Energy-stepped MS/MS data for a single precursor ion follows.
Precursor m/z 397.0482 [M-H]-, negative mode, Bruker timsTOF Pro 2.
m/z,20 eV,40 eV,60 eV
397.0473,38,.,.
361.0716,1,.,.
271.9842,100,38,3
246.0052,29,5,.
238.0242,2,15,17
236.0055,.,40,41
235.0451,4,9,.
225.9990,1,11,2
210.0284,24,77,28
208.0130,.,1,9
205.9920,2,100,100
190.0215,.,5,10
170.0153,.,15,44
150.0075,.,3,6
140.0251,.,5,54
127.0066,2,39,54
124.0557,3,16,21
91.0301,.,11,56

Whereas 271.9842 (C10H2ClF3N3O-) is the most intense fragment under gentle conditions, 205.9920 (C9H2ClFN3-) prevails under harsh ones.
- What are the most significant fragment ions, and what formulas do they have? 271.9842 C10H2ClF3N3O-, 246.0052 C9H4ClF3N3-, 236.0055 C10HF3N3O-, 225.9990 C9H3ClF2N3-, 210.0284 C9H3F3N3-, 205.9920 C9H2ClFN3-, 190.0215 C9H2F2N3-, 140.0251 C8H2N3-
- Anyone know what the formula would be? C17H11ClF4N4O
- Annotation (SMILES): Cc1cc(F)cc(NC(=O)c2cnn(-c3ncccc3Cl)c2C(F)(F)F)c1
